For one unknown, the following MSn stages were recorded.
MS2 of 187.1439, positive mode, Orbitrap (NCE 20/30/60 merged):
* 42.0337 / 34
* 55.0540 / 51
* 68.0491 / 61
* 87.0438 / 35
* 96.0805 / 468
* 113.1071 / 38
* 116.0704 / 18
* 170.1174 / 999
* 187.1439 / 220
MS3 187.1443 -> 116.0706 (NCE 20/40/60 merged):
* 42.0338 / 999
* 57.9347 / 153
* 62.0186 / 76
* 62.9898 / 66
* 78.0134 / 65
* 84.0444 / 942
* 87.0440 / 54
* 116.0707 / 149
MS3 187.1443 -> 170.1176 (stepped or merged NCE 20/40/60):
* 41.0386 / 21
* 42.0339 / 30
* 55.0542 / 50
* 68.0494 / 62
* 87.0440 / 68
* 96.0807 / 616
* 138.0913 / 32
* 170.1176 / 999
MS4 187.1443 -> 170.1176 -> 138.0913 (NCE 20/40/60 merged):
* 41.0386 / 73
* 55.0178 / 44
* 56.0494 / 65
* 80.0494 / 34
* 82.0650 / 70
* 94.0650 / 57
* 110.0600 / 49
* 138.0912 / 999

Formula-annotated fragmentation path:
C9H19N2O2+ -(C4H9N)-> C5H10NO2+
C9H19N2O2+ -(H3N)-> C9H16NO2+ -(CH4O)-> C8H12NO+
Adduct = [M+H]+
Formula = C9H18N2O2
Smiles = COC(=O)CCN1CCCC(N)C1
